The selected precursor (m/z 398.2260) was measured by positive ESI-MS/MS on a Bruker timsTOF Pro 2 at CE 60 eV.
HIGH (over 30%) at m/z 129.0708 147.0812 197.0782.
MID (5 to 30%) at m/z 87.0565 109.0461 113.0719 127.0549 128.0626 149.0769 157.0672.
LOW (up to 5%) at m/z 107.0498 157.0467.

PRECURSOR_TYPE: [M+H]+
neutral_monoisotopic_mass: 397.2177
Give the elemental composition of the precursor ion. C20H30F2N3O3+
Fragment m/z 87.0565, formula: C3H7N2O+
Formula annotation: C20H29F2N3O3
Elucidated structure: CC1(C)COCCN1CCNC(=O)NC1CCCc2cc(OC(F)F)ccc21
